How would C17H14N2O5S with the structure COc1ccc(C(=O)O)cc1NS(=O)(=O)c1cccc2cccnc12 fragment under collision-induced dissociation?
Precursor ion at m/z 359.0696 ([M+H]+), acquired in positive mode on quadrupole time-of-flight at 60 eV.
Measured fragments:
77.039 = 7.3,
81.033 = 5.3,
92.050 = 2.1,
94.065 = 2.1,
96.045 = 18.6,
101.039 = 11.1,
107.013 = 5.9,
109.028 = 2.3,
122.060 = 3.1,
124.040 = 81.8,
128.050 = 30.3,
148.040 = 4.0,
152.035 = 100.0,
167.059 = 8.5,
205.076 = 3.5,
234.080 = 4.2,
261.065 = 5.0,
263.082 = 4.4
Ion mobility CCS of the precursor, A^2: 171.2
